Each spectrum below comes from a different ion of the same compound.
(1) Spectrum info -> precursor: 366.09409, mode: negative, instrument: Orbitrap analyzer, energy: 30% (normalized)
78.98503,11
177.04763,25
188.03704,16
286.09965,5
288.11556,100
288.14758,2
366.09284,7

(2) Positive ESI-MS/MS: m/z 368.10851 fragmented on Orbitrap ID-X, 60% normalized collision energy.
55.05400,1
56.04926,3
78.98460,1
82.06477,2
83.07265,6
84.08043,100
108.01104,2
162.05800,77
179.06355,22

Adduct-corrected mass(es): 367.1014 from 366.09409 as [M-H]-, 367.1012 from 368.10851 as [M+H]+.
Q: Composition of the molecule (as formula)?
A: C16H21N3O3S2
Q: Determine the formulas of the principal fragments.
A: from the [M-H]- precursor, 288.11556 C15H18N3OS-, 286.09965 C15H16N3OS-, 188.03704 C7H10NO3S-, 177.04763 C9H9N2S-, 78.98503 CH3O2S-
Q: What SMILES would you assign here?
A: Cc1cc(C)c2sc(NC(=O)C3CCCCN3S(C)(=O)=O)nc2c1
